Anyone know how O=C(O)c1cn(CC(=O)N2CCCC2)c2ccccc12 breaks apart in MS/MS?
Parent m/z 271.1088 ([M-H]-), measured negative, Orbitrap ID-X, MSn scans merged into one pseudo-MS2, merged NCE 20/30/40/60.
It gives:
227.119 999 (C14H15N2O-), 146.061 276 (C9H8NO-), 130.066 270 (C9H8N-), 271.108 187 (C15H15N2O3-), 116.051 107 (C8H6N-), 128.051 103 (C9H6N-), 129.058 67 (C9H7N-), 96.046 51 (C5H6NO-), 156.045 40 (C10H6NO-), 157.053 23 (C10H7NO-)
